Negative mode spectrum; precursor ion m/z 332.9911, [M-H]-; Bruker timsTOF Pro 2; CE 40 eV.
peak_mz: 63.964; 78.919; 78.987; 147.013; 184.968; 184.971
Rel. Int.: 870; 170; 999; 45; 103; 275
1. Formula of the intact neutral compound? C11H15BrN2O3S
2. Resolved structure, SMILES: Cc1nc(NC(=O)CCCS(C)(=O)=O)ccc1Br
